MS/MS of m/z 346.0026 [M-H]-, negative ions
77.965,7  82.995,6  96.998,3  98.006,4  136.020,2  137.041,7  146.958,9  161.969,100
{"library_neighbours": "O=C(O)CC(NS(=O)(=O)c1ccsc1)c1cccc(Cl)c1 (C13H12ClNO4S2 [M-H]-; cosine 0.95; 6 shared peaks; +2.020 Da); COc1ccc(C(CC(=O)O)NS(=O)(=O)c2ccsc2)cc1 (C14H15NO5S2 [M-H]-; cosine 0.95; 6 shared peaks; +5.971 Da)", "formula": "C13H11F2NO4S2", "fragments": "161.969 C4H4NO2S2-, 146.958 C4H3O2S2-, 77.965 NO2S-", "smiles": "O=C(O)CC(NS(=O)(=O)c1ccsc1)c1ccc(F)cc1F", "instrument": "Bruker timsTOF Pro 2", "collision_energy": "40 eV", "ccs": "178.7"}
